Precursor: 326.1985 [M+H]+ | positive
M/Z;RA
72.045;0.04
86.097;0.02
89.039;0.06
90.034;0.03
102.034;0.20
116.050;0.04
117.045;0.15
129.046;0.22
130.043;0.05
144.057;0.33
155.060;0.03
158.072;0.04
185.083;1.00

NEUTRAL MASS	325.1903
FORMULA	C18H23N5O
SMILES	CCC(C)(C)NC(=O)C(C)n1c(C)nnc1-c1cccc(C#N)c1
INSTRUMENT	Bruker timsTOF Pro 2
COLLISION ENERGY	60 eV
CCS	191.2
